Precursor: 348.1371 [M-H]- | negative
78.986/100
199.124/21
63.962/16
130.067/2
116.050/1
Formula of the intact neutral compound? C17H23N3O3S. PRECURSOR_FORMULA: C17H22N3O3S-. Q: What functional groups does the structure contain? amide, sulfonamide, benzene ring, indole, piperidine. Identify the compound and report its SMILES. CN(CC(=O)N1CCCCC1c1cc2ccccc2[nH]1)S(C)(=O)=O. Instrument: Bruker timsTOF Pro 2. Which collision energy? 40 eV. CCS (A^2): 193.5.
